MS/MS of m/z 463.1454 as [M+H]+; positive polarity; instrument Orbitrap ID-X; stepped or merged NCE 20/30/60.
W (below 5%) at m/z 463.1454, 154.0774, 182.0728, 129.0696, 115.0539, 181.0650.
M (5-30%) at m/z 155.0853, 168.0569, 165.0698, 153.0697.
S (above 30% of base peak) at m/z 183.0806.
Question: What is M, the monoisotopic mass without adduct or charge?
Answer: 462.1378
Question: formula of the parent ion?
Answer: C21H21F6N2O3+
Question: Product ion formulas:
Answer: 183.0806 C13H11O+; 168.0569 C12H8O+; 165.0698 C13H9+; 155.0853 C12H11+; 153.0697 C12H9+
Question: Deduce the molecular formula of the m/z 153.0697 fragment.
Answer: C12H9+
Question: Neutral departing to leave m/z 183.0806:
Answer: C8H10F6N2O2
Question: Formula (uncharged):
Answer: C21H20F6N2O3
Question: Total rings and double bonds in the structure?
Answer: 10
Question: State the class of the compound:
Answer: Benzenoids > Benzene and substituted derivatives > Diphenylethers
Question: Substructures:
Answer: tertiary amine; carbamate; benzene ring; piperazine; trifluoromethyl
Question: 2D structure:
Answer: FC(F)(F)C(OC(=O)N1CCN(Cc2cccc(Oc3ccccc3)c2)CC1)C(F)(F)F
